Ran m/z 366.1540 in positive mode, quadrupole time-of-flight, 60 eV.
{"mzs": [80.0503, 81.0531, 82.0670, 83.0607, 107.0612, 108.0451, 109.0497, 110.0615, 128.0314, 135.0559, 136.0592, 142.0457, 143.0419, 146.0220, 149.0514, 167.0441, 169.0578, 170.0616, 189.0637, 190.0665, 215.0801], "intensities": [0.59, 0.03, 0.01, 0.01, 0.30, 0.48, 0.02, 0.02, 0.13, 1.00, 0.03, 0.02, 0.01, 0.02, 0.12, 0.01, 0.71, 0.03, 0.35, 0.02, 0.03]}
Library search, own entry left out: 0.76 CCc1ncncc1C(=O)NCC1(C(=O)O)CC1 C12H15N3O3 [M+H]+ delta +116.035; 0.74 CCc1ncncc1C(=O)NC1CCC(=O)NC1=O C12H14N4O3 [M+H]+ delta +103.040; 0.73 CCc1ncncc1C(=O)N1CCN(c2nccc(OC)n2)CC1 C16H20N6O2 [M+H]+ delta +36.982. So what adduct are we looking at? [M+H]+. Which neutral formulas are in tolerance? C17H18F3N5O (+1.0 ppm), C13H23F4NO6 (+1.6 ppm), C18H23NO7 (-2.0 ppm), C11H20F5N5O3 (-5.2 ppm), C12H21F2N7O2S (+6.0 ppm); 69 CHNOPSFCl formulas within 10 ppm. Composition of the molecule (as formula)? C17H18F3N5O. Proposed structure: c1(C(F)(F)F)cccnc1N1CCN(C(=O)c2c(C)ncnc2C)CC1.
